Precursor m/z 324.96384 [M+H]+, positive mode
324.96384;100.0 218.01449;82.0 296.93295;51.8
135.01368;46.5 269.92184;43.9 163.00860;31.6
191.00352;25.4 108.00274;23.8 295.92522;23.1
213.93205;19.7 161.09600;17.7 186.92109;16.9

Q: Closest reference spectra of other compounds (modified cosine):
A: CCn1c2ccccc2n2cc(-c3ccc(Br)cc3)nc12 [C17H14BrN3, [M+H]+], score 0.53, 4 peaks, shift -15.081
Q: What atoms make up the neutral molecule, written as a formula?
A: C12H9BrN2O2S
Q: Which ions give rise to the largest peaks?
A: 296.93295 C10H6BrN2O2S+, 295.92522 C10H5BrN2O2S+, 218.01449 C10H6N2O2S+
Q: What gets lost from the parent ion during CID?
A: C2H4 (ethylene) to 296.93295
Q: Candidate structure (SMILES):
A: c1(Br)ccc2c(sc3nc[nH]c(=O)c32)c1OCC
Q: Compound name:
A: 7-bromo-8-ethoxy[1]benzothieno[2,3-d]pyrimidin-4(3H)-one
Q: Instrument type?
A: Orbitrap ID-X, MSn scans merged into one pseudo-MS2
Q: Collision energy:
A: stepped or merged NCE 20/40/45/60
